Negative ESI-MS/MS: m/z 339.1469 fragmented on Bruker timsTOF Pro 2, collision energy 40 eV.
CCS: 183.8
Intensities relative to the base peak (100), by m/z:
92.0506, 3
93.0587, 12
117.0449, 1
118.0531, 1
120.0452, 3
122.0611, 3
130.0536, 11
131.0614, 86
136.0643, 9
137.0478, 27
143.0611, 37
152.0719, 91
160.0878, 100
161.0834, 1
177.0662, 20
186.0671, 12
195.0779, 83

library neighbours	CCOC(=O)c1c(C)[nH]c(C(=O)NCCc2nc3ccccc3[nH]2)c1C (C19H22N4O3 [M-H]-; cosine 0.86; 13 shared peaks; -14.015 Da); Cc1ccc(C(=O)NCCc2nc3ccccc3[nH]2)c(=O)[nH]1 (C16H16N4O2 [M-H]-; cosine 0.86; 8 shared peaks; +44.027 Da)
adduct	[M-H]-
formula	C18H20N4O3
fragments	160.0878 C9H10N3-, 152.0719 C8H10NO2-, 131.0614 C8H7N2-
rdbe	11
smiles	c1(C(=O)OC)c(C)[nH]c(C(=O)NCCc2nc3ccccc3[nH]2)c1C
